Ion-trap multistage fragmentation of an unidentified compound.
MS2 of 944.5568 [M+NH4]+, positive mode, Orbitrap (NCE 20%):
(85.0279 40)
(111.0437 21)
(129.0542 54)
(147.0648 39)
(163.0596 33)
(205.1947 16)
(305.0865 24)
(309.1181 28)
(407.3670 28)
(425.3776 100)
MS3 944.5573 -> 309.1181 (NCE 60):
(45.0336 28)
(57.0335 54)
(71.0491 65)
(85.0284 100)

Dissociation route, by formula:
C48H82NO17+ -(C36H61NO8)-> C12H21O9+
1. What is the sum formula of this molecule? C48H78O17
2. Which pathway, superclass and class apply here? Terpenoids / Triterpenoids
3. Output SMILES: CC1OC(OC2C(OC3C(OC4CCC5(C)C(CCC6(C)C5CC=C5C7CC(C)(C)CC(O)C7(C)CCC56C)C4(C)C)OC(C(=O)O)C(O)C3O)OC(CO)C(O)C2O)C(O)C(O)C1O
4. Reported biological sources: Pueraria montana, Abrus precatorius
